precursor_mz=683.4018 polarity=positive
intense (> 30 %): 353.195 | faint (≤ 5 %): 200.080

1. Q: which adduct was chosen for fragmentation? [2M+Na]+
2. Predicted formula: C18H26N4O2
3. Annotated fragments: 353.195 C18H26N4NaO2+
4. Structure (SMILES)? CC1CCC(C)N1C(C)C(=O)Nc1ccc(NC(=O)C2CC2)nc1
5. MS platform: Bruker timsTOF Pro 2
6. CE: 20/40/60 eV combined
7. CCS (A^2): 267.8
